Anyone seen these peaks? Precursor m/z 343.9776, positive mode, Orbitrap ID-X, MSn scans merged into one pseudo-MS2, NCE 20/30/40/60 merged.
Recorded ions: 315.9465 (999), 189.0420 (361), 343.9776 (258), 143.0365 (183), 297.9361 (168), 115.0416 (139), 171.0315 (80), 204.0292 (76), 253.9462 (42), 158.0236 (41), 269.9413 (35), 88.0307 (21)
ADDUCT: [M+H]+
FORMULA: C12H10INO3
SMILES: c1ccc2c(=O)c(C(=O)OCC)c[nH]c2c1I
